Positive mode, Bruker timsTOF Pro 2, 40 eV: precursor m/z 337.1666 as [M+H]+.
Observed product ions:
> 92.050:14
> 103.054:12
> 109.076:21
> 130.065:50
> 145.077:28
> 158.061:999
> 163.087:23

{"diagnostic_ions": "130.065 = indolylmethyl (quinolinium)", "formula": "C19H20N4O2", "rdbe": "12", "smiles": "Cc1ccc(NC(=O)CCNC(=O)c2cn(C)c3ccccc23)nc1"}
